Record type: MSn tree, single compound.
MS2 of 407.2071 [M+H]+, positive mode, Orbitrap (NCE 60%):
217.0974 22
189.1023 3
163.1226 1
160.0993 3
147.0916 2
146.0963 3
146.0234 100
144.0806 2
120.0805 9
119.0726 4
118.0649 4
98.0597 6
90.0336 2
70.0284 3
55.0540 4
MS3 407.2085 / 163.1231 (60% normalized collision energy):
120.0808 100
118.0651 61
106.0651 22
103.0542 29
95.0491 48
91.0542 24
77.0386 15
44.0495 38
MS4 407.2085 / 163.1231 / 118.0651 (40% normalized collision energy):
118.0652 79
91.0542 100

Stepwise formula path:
C23H27N4O3+, minus C13H12N2O3 gives C10H15N2+, minus C2H7N gives C8H8N+
Q: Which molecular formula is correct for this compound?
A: C23H26N4O3
Q: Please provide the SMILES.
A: O=C(Nc1ccc(C(=O)N2CCCC2)cc1)C(=O)N1CCN(c2ccccc2)CC1
